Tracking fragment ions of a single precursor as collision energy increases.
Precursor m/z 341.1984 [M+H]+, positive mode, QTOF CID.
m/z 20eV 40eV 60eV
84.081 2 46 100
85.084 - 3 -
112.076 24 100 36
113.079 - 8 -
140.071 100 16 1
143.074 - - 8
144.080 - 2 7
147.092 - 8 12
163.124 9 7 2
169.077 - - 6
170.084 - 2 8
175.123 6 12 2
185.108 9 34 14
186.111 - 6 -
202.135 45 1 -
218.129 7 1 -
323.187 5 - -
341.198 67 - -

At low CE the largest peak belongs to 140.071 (C7H10NO2+); by high CE, 84.081 (C5H10N+) is largest.
Q: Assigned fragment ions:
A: 202.135 C12H16N3+, 185.108 C12H13N2+, 175.123 C11H15N2+, 147.092 C9H11N2+, 140.071 C7H10NO2+, 112.076 C6H10NO+, 84.081 C5H10N+
Q: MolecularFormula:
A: C19H24N4O2
Q: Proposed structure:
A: Cc1cc(C)n(-c2ccccc2CNC(=O)CN2CCCCC2=O)n1
